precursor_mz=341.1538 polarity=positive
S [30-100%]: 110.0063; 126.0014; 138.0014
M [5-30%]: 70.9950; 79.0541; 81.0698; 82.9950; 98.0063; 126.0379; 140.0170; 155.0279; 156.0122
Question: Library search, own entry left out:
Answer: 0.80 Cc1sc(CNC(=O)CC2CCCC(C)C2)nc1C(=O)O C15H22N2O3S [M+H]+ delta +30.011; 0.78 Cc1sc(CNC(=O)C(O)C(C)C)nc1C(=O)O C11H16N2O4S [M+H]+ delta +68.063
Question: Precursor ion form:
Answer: [M+H]+
Question: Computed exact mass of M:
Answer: 340.1457
Question: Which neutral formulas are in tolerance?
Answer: C15H22FN4O2P (+0.2 ppm), C16H24N2O4S (+2.5 ppm), C14H26F2N2OS2 (+3.1 ppm), C16H24F4OS (-5.5 ppm), C13H22F2N2O6 (+5.7 ppm); 59 CHNOPSFCl formulas within 10 ppm
Question: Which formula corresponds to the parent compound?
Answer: C16H24N2O4S
Question: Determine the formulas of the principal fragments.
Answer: 138.0014 C6H4NOS+; 126.0014 C5H4NOS+; 110.0063 C5H4NS+
Question: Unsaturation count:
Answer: 6
Question: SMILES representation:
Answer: Cc1sc(CNC(=O)C(O)C2CCCCCCC2)nc1C(=O)O
Question: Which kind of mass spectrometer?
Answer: Bruker timsTOF Pro 2
Question: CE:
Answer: 60 eV
Question: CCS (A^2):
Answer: 182.2
